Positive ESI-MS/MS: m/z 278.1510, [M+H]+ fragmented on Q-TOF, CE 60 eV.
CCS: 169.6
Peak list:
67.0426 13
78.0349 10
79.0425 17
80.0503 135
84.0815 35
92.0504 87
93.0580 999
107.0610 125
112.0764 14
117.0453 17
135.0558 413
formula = C14H19N3O3
smiles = COC(=O)C1CCN(C(=O)NCc2ccncc2)CC1
